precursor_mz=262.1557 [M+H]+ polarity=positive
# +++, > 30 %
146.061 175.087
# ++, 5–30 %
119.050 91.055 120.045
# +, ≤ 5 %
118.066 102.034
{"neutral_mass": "261.1477", "candidate_formulas": "C7H19N9S (0.0 ppm), C11H20FN3O3 (-1.7 ppm), C14H19N3O2 (+2.7 ppm), C13H24ClNO2 (-4.3 ppm), C9H19F4N3O (+7.7 ppm); 8 CHNOPSFCl formulas within 10 ppm", "formula": "C14H19N3O2", "smiles": "CC(C)N(CCOc1ccccc1C#N)CC(N)=O", "instrument": "Bruker timsTOF Pro 2", "collision_energy": "40 eV", "ccs": "157.6"}
